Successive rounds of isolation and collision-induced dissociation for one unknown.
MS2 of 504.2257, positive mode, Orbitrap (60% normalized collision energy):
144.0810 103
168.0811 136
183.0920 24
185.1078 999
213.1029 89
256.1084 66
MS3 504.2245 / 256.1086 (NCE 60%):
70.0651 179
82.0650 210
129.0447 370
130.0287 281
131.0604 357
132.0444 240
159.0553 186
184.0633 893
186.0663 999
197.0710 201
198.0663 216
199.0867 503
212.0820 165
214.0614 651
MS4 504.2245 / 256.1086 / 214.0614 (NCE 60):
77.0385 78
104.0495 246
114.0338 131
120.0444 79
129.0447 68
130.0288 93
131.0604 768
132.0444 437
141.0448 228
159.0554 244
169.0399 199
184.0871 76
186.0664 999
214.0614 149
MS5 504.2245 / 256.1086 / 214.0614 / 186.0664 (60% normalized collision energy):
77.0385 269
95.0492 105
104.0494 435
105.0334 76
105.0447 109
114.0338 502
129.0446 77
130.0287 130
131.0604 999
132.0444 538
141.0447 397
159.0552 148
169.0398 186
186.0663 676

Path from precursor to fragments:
C27H30N5O5+, minus C13H16N2O3 gives C14H14N3O2+, minus C3H6 gives C11H8N3O2+, minus CO gives C10H8N3O+
{"adduct": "[M+H]+", "formula": "C27H29N5O5", "class": "Diazanaphthalenes / Benzodiazines", "smiles": "CC(C)C1(O)NC(=O)C(CC2(O)c3ccccc3N3C(=O)C(C)(C)NC32)n2c1nc1ccccc1c2=O", "name": "Scequinadoline I", "reported_from": "Pseudallescheria boydii"}
